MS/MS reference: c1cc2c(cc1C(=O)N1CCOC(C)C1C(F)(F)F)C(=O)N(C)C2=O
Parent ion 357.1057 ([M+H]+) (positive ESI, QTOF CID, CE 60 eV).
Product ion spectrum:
74.0149	4	C6H2+
75.0231	19	C6H3+
103.0179	100	C7H3O+
160.0404	14
188.0367	15
CCS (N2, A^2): 178.0
